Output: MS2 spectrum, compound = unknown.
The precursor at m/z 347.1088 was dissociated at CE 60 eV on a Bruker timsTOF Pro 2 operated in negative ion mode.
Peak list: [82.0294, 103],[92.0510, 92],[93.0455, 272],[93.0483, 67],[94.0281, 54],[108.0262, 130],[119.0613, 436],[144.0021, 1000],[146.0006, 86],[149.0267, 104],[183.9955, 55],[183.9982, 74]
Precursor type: [M-H]-. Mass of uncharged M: 348.1153. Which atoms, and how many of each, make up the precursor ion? C17H17ClFN4O-. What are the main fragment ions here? 144.0021 C6H4ClFN-; 119.0613 C7H7N2-; 93.0455 C5H5N2-. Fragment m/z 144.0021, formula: C6H4ClFN-. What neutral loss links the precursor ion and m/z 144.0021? C11H13N3O. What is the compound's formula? C17H18ClFN4O. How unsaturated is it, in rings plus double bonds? 10. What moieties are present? amide; tertiary amine; benzene ring; pyridine; piperazine; aryl fluoride; aryl chloride. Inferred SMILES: O=C(CN1CCN(c2ccccn2)CC1)Nc1ccc(F)c(Cl)c1.
